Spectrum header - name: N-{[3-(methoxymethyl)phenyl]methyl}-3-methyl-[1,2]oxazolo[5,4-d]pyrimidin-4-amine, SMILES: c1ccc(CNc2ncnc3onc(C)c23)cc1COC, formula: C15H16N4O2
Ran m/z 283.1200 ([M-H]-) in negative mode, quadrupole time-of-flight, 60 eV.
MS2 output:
91.029 (0.10) / 92.024 (0.18) / 116.050 (0.09) / 119.025 (0.26) / 120.020 (0.23) / 133.051 (0.16) / 147.033 (0.92) / 148.039 (1.00) / 161.047 (0.17) / 167.062 (0.10) / 179.063 (0.08) / 235.075 (0.07) / 250.088 (0.38) / 250.097 (0.09)
Collision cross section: 192.2
